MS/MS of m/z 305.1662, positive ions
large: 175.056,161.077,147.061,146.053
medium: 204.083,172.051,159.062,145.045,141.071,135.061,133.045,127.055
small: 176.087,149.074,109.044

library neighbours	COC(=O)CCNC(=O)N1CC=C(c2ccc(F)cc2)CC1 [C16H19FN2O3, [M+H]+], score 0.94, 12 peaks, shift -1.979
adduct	[M+H]+
neutral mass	304.1587
formula	C17H21FN2O2
smiles	O=C(NCC1CCCO1)N1CC=C(c2ccc(F)cc2)CC1
instrument	Bruker timsTOF Pro 2
collision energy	40 eV
ccs	176.4
